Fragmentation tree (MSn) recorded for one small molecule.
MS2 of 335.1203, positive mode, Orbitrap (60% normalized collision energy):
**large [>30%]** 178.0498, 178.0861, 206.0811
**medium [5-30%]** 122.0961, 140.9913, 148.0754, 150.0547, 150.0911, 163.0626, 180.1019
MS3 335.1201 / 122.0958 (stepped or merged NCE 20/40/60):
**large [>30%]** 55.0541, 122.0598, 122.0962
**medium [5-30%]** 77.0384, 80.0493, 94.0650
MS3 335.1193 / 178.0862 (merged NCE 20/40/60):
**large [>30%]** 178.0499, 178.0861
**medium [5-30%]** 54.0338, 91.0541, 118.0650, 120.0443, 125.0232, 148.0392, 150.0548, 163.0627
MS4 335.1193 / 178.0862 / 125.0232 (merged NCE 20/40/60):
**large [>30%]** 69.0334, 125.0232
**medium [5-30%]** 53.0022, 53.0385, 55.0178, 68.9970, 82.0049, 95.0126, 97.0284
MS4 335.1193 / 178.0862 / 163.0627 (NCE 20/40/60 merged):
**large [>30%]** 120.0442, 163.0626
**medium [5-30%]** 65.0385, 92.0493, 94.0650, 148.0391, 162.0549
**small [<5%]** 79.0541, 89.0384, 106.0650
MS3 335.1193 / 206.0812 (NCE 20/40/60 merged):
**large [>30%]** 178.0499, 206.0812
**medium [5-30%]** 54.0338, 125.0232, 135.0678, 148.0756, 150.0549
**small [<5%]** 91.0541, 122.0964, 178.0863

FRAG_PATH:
C17H17F2N2O3+, minus C9H5F2NO3 gives C8H12N+
C17H17F2N2O3+, minus C7H5F2NO gives C10H12NO2+, minus CH3 gives C9H9NO2+
C17H17F2N2O3+, minus C6H5F2N gives C11H12NO3+
Adduct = [M+H]+
Formula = C17H16F2N2O3
Smiles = Fc1cc(F)cc(NC(=O)c2c(OC)cc(=O)n3c2CCCC3)c1
